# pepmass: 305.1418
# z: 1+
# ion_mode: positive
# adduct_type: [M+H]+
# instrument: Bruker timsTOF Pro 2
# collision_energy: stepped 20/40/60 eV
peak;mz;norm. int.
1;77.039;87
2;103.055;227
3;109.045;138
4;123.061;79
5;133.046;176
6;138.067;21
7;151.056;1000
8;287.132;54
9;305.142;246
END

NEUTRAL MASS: 304.1336
PRECURSOR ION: C15H18FN4O2+
FRAGMENTS: 151.056 C9H8FO+, 133.046 C9H6F+, 123.061 C8H8F+, 109.045 C7H6F+, 77.039 C6H5+
DIAGNOSTIC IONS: 109.045 = fluorobenzyl; 77.039 = phenyl
FORMULA: C15H17FN4O2
RDBE: 9
GROUPS: amide, benzene ring, aryl fluoride
SMILES: CCc1ccc(F)cc1C(=O)NC1CCOC1c1ncn[nH]1
NAME: 2-ethyl-5-fluoro-N-[(2R,3S)-2-(1H-1,2,4-triazol-5-yl)oxolan-3-yl]benzamide
